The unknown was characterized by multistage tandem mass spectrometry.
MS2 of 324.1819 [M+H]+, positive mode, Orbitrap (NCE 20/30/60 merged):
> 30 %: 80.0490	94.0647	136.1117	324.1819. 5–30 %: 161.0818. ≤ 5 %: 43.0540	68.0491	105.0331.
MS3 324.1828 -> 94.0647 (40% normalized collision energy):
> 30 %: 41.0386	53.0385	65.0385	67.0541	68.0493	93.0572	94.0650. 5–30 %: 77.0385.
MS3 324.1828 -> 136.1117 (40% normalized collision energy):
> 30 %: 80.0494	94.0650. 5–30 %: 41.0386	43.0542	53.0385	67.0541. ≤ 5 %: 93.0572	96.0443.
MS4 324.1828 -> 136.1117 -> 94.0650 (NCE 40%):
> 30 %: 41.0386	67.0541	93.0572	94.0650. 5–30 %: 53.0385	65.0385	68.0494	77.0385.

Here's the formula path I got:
C18H22N5O+ -(C12H14N4O)-> C6H8N+
C18H22N5O+ -(C9H8N4O)-> C9H14N+ -(C3H6)-> C6H8N+
{"formula": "C18H21N5O", "smiles": "CC(C)CC(C(=O)Nc1cccc(-c2ncn[nH]2)c1)n1cccc1"}
